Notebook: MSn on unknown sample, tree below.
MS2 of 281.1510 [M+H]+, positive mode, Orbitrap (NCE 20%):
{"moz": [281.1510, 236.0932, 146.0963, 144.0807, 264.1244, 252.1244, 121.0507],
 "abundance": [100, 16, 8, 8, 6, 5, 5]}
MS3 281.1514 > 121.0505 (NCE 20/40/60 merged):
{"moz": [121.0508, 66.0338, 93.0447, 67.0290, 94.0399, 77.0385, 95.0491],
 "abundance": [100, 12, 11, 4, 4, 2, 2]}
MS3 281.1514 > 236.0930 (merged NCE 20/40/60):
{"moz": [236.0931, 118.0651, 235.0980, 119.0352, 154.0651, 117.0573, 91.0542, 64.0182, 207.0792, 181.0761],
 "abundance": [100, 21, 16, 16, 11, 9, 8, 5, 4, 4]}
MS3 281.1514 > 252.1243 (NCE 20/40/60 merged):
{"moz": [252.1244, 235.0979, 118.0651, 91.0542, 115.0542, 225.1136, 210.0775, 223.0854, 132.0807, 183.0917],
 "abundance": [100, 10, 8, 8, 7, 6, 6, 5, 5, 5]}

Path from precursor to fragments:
C15H17N6+ -(C10H12N2)-> C5H5N4+
C15H17N6+ -(C2H7N)-> C13H10N5+
C15H17N6+ -(CH3N)-> C14H14N5+
formula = C15H16N6
smiles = NCCC1CN(c2ncnc3[nH]ncc23)c2ccccc21
